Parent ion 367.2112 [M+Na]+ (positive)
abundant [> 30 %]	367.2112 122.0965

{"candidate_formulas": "C19H28N4O2 (+2.2 ppm), C9H26F2N10O2 (+3.3 ppm), C13H30F2N4O4 (-4.5 ppm); 14 CHNOPSFCl formulas within 5 ppm", "formula": "C19H28N4O2", "fragments": "122.0965 C8H12N+", "groups": "amide; lactam; pyrazole", "smiles": "Cn1nc(C2CC2)cc1CNC(=O)C1CCCCC1N1CCCC1=O", "instrument": "Orbitrap ID-X", "collision_energy": "45% (normalized)"}
